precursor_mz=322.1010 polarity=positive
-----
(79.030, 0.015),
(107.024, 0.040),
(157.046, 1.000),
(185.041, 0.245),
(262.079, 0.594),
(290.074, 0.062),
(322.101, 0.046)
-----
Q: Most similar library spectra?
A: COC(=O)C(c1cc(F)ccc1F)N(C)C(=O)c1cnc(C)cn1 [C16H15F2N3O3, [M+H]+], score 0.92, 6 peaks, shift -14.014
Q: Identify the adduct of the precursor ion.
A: [M+H]+
Q: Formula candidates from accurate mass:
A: C15H13F2N3O3 (+3.8 ppm), C15H13F6N (-4.7 ppm), C11H19ClF3NO4 (-5.4 ppm), C14H15N3O6 (-7.4 ppm); 60 CHNOPSFCl formulas within 10 ppm
Q: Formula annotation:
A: C15H13F2N3O3
Q: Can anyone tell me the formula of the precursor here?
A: C15H14F2N3O3+
Q: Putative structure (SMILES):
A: COC(=O)C(c1cc(F)ccc1F)N(C)C(=O)c1cnccn1
Q: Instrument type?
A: Bruker timsTOF Pro 2
Q: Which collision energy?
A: 20 eV
Q: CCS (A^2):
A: 161.1
